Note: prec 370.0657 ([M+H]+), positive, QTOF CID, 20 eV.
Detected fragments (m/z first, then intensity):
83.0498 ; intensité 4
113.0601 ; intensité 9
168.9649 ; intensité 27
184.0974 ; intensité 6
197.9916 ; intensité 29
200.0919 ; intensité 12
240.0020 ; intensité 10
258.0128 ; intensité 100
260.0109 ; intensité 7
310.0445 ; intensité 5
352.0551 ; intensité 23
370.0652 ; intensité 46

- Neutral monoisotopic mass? 369.0576
- Deduce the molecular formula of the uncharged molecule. C16H20BrNO4
- Report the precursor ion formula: C16H21BrNO4+
- Give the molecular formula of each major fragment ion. 258.0128 C10H13BrNO2+; 197.9916 C8H9BrN+; 168.9649 C7H6Br+
- Give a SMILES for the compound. c1ccc(CN(CCC(=O)O)C(=O)C2COC(C)C2)cc1Br
